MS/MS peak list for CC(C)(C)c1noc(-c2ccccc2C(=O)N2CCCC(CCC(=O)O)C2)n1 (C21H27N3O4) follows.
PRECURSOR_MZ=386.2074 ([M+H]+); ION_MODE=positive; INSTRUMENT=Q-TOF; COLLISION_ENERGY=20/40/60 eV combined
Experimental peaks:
- 117.046,32 C7H5N2+
- 133.030,33
- 173.033,52
- 173.038,25
- 229.095,100 C13H13N2O2+
- 230.090,32
- 288.121,57
- 386.208,88 C21H28N3O4+
